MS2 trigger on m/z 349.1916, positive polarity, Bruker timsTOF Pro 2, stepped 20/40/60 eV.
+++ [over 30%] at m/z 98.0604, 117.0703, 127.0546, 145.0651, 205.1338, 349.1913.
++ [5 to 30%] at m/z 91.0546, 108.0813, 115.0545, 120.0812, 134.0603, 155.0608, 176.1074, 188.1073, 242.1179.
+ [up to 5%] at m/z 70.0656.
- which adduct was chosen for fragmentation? [M+H]+
- Which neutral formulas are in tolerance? C22H24N2O2 (+1.6 ppm), C21H29ClO2 (-3.7 ppm), C11H26F2N4O6 (+6.6 ppm), C20H23F3N2 (+8.6 ppm); 42 CHNOPSFCl formulas within 10 ppm
- So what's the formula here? C22H24N2O2
- Annotated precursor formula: C22H25N2O2+
- Signature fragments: 91.0546 = benzyl/tropylium
- Putative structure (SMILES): CN(C(=O)C1CCN(C(=O)C2CC2c2ccccc2)C1)c1ccccc1
